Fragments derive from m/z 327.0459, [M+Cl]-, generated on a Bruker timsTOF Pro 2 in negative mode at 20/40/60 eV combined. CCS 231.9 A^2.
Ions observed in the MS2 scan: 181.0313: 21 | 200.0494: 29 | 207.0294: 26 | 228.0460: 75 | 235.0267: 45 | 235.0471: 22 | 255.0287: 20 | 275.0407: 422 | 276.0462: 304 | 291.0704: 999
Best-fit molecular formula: C13H10F2N4O2
Substructures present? aniline nitrogen, benzene ring, pyrimidine
2D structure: Cn1c(=O)oc2cc(Nc3cc(C(F)F)ncn3)ccc21
